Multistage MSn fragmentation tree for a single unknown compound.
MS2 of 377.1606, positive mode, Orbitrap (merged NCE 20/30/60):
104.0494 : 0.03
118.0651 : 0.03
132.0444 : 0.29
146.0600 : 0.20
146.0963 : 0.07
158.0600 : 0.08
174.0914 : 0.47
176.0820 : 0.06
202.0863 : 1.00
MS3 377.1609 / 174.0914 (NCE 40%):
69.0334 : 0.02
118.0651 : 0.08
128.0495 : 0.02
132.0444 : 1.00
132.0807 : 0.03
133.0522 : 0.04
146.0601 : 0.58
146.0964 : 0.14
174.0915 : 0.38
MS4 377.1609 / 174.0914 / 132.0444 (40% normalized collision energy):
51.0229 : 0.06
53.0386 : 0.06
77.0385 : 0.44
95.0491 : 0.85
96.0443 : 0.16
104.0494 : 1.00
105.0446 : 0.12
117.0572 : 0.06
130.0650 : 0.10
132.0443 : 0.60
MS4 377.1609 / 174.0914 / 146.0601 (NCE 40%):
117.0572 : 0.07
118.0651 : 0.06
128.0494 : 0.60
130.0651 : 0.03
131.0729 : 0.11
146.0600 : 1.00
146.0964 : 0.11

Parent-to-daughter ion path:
C21H21N4O3+, minus C10H9N3O2 gives C11H12NO+, minus C3H6 gives C8H6NO+
C21H21N4O3+, minus C10H9N3O2 gives C11H12NO+, minus C2H4 gives C9H8NO+
Ion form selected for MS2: [M+H]+
What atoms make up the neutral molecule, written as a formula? C21H20N4O3
Give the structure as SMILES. O=C(CCC1Cc2ccccc2NC1=O)Nc1c(-c2ccccc2)[nH][nH]c1=O
